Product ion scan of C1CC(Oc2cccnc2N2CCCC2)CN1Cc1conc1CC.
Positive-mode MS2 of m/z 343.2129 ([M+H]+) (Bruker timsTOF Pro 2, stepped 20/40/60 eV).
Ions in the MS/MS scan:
|Peak m/z|intensity|assignment|
|:-:|:-:|:-:|
|70.0652|14|C4H8N+|
|82.0288|24|C4H4NO+|
|110.0602|2|C6H8NO+|
|111.0558|2|C5H7N2O+|
|123.0557|18|C6H7N2O+|
|163.0872|12|C9H11N2O+|
|165.1030|61|C9H13N2O+|
|179.1187|6|C10H15N2O+|
|343.2135|100|C19H27N4O2+|
